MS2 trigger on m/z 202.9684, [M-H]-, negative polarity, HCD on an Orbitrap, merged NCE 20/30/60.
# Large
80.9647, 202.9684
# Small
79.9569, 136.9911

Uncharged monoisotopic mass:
203.9762
Write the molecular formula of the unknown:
C3H8O6S2
Annotate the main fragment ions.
80.9647 HO3S-
What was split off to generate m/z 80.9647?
C3H6O3S
What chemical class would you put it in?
Organic sulfonic acids and derivatives / Organosulfonic acids and derivatives
Groups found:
sulfonic acid
Give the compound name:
Eprodisate
Propose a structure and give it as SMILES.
O=S(=O)(O)CCCS(=O)(=O)O
